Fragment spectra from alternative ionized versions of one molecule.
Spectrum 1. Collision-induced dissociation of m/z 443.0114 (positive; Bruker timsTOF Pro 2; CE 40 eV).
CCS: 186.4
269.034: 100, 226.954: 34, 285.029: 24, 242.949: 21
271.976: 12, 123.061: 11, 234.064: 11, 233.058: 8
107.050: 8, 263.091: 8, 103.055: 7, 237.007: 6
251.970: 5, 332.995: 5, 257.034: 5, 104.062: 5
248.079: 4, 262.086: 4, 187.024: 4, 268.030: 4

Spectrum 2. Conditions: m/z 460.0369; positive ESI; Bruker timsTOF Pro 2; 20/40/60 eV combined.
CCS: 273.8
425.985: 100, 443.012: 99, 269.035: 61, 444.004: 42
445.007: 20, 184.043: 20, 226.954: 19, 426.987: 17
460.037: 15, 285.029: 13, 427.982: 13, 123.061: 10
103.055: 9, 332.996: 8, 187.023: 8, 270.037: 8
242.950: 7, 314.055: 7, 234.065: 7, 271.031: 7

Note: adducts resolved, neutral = 442.0041 from 443.0114 as [M+H]+; 442.0031 from 460.0369 as [M+NH4]+.
1. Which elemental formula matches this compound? C15H14ClF3N2O4S2
2. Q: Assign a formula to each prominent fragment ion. from the [M+H]+ precursor, 242.949 C7H3ClF3O2S+, 104.062 C8H8+
3. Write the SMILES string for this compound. NS(=O)(=O)c1ccc(CCNS(=O)(=O)c2ccc(Cl)cc2C(F)(F)F)cc1
4. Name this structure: 4-chloro-N-[2-(4-sulfamoylphenyl)ethyl]-2-(trifluoromethyl)benzene-1-sulfonamide
